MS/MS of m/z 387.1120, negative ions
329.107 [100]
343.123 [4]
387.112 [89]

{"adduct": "[M-H]-", "formula": "C20H21ClN2O4", "fragments": "343.123 C19H20ClN2O2-, 329.107 C18H18ClN2O2-", "name": "2-(3-{4-[(2-chlorophenyl)methyl]piperazine-1-carbonyl}phenoxy)acetic acid", "smiles": "c1(Cl)ccccc1CN1CCN(C(=O)c2cccc(OCC(=O)O)c2)CC1", "instrument": "Bruker timsTOF Pro 2", "collision_energy": "20 eV", "ccs": "188.5"}
